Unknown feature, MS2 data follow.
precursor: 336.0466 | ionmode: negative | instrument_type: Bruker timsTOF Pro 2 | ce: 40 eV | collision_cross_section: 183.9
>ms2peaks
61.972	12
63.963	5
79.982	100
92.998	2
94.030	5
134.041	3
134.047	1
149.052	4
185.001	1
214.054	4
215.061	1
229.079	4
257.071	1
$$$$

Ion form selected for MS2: [M-H]-
Formula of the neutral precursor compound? C14H12FN3O4S
Give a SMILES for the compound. Cc1ccc(-c2noc(-c3cc(S(N)(=O)=O)c(C)o3)n2)cc1F
